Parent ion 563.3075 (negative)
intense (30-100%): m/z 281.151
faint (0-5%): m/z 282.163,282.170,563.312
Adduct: [2M-H]-
Formula: C14H22N2O4
Fragments: 281.151 C14H21N2O4-
Instrument: Bruker timsTOF Pro 2
Collision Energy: 20 eV
Ccs: 234.3
